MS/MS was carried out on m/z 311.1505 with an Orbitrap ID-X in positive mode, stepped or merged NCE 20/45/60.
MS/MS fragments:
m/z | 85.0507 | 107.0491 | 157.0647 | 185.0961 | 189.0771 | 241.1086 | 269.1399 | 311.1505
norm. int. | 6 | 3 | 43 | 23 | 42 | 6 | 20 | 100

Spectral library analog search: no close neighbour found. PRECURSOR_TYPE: [M+H]+. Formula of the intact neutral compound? C17H18N4O2. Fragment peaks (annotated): 269.1399 C15H17N4O+; 189.0771 C9H9N4O+; 185.0961 C13H13O+; 157.0647 C11H9O+; 85.0507 C2H5N4+. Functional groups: ketone; benzene ring. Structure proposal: CCOc1ccc(C2C3=C(CCCC3=O)Nc3ncnn32)cc1.
